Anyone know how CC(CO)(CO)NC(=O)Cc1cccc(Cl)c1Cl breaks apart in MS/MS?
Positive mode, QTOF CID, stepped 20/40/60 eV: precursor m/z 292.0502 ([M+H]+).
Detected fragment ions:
         m/z      rel_int   annotation
======================================
      89.039            5        C7H5+
     106.087           11    C4H12NO2+
     123.000           13      C7H4Cl+
     124.008            6      C7H5Cl+
     158.977          100     C7H5Cl2+
     203.998           11   C8H8Cl2NO+
     274.040           52 C12H14Cl2NO2+
     292.051            6 C12H16Cl2NO3+
